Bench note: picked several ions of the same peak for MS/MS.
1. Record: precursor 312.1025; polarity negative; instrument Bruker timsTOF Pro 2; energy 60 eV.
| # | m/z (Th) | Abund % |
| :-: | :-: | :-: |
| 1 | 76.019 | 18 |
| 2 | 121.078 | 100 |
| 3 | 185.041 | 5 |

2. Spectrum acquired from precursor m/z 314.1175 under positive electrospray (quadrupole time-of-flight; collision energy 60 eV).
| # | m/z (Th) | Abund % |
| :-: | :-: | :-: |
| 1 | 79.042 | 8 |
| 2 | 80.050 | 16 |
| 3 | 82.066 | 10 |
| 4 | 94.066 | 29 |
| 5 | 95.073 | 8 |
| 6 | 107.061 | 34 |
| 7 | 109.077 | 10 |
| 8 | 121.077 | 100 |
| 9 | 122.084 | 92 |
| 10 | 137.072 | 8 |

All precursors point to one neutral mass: 313.1098 from 312.1025 as [M-H]-; 313.1102 from 314.1175 as [M+H]+.
- What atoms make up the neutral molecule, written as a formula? C13H19N3O4S
- List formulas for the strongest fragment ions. from the [M-H]- precursor, 185.041 C7H9N2O2S-, 121.078 C7H9N2-, 76.019 C5H2N-
- Known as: 1-{[6-(dimethylamino)pyridin-3-yl]sulfonyl}piperidine-2-carboxylic acid
- Can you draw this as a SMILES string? CN(C)c1ccc(S(=O)(=O)N2CCCCC2C(=O)O)cn1
